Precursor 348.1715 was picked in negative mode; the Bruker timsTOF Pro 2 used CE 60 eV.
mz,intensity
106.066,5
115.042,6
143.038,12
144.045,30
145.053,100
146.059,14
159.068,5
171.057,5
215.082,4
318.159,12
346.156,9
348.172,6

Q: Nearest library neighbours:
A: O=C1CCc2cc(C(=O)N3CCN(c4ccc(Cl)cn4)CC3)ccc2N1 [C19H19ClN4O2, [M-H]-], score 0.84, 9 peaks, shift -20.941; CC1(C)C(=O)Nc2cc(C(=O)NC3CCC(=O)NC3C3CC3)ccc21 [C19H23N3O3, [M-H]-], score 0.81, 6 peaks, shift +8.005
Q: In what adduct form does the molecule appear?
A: [M-H]-
Q: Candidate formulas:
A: C21H23N3O2 (-0.7 ppm), C18H24FN3O3 (-4.0 ppm), C14H28N3O5P (+6.1 ppm), C17H19N9 (+7.0 ppm); 37 CHNOPSFCl formulas within 10 ppm
Q: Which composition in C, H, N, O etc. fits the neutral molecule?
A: C21H23N3O2
Q: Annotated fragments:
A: 318.159 C20H20N3O-; 171.057 C10H7N2O-; 159.068 C10H9NO-; 145.053 C9H7NO-; 144.045 C9H6NO-; 143.038 C9H5NO-; 115.042 C8H5N-; 106.066 C7H8N-
Q: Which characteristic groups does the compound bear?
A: amide, lactam, aniline nitrogen, benzene ring, piperazine
Q: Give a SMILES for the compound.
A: Cc1cccc(N2CCN(C(=O)c3ccc4c(c3)CCC(=O)N4)CC2)c1
